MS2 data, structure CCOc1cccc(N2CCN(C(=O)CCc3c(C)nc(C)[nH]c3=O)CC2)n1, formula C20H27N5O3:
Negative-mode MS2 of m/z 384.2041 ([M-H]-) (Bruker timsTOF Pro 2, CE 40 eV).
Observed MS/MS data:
m/z             norm. int. %    annotation
109.0405        2               C5H5N2O-
123.0559        2               C6H7N2O-
135.0570        11              C7H7N2O-
149.0727        49              C8H9N2O-
162.0438        32
175.0516        7               C9H7N2O2-
177.0674        100             C9H9N2O2-
206.1298        10              C11H16N3O-
CCS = 199.1
